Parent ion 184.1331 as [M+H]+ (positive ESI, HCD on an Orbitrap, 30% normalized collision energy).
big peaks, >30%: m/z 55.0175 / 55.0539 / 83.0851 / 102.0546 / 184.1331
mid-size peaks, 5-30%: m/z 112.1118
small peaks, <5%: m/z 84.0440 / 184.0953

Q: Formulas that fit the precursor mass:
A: C10H17NO2 (-0.6 ppm)
Q: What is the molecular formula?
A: C10H17NO2
Q: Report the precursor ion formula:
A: C10H18NO2+
Q: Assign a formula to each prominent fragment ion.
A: 112.1118 C7H14N+; 102.0546 C4H8NO2+; 84.0440 C4H6NO+; 83.0851 C6H11+; 55.0539 C4H7+; 55.0175 C3H3O+
Q: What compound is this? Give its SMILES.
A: O=C(O)C1CN(C2CCCCC2)C1
